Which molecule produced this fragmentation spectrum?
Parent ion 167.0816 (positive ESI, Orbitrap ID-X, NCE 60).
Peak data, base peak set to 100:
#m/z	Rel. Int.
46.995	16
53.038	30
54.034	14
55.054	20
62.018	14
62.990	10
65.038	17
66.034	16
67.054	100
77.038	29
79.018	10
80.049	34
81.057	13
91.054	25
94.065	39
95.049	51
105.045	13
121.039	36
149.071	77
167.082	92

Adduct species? [M+H]+
PRECURSOR_FORMULA: C8H11N2O2+
m/z 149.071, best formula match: C8H9N2O+
Molecular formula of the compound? C8H10N2O2
What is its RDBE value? 5
SMILES: O=C(O)c1n[nH]c2c1CCCC2
